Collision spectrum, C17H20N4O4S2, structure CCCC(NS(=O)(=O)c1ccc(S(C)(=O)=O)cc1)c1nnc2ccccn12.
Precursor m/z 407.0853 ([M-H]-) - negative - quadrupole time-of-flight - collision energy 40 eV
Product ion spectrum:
mz_values = { 91.030, 118.041, 154.009, 155.017, 160.113, 161.085, 167.017, 171.012, 182.041, 197.064, 209.051, 218.979, 224.075, 288.037, 407.083 };
intensity_values = { 9, 100, 16, 9, 2, 4, 10, 14, 25, 48, 7, 19, 18, 41, 6 };
ann = ["", "C6H4N3-", "", "C7H7O2S-", "", "C8H9N4-", "", "", "", "C10H13O2S-", "C8H9N4OS-", "C7H7O4S2-", "", "C11H14NO4S2-", "C17H19N4O4S2-"]
